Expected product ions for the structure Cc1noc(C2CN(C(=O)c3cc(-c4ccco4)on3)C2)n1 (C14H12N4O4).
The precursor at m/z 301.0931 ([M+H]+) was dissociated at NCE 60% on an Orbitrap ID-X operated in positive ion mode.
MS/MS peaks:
major	111.0549 [C5H7N2O+], 55.0176 [C3H3O+]
moderate	180.0286, 110.0596 [C6H8NO+], 97.0392 [C4H5N2O+], 95.0122, 82.0285 [C4H4NO+], 69.0444 [C3H5N2+]
